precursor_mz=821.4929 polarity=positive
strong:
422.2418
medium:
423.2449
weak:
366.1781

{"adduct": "[2M+Na]+", "formula": "C23H33N3O3", "smiles": "CCCOC1CCCN(C(=O)c2nn(-c3ccccc3)cc2OCC(C)C)CC1", "instrument": "Bruker timsTOF Pro 2", "collision_energy": "60 eV", "ccs": "291.9"}
